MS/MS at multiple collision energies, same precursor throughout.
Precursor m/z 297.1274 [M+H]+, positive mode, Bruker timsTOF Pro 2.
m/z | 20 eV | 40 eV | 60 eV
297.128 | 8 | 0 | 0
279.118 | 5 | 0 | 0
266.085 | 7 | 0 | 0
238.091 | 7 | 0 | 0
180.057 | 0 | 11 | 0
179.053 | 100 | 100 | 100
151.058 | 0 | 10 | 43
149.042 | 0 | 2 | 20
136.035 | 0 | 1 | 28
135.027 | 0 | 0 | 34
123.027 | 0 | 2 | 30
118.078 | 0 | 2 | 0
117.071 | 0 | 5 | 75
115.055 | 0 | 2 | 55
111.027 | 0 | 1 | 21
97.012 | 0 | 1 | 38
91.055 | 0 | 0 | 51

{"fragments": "179.053 C10H11OS+, 151.058 C9H11S+, 149.042 C9H9S+, 136.035 C8H8S+, 135.027 C8H7S+, 123.027 C7H7S+, 111.027 C6H7S+, 97.012 C5H5S+", "formula": "C14H20N2O3S", "smiles": "CNC(=O)C(O)CNC(=O)c1csc2c1CCC(C)C2"}
